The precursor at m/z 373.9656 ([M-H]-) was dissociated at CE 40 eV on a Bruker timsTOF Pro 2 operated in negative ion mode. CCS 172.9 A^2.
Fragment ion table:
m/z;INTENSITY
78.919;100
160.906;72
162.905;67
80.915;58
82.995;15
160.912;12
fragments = 160.906 C4H2BrS-; 82.995 C4H3S-; 78.919 Br-
diagnostic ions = 78.919 = bromide
formula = C12H14BrN3O2S2
groups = sulfonamide, thiophene, imidazole, aryl bromide
smiles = O=S(=O)(NCC1CCc2nccn2C1)c1sccc1Br
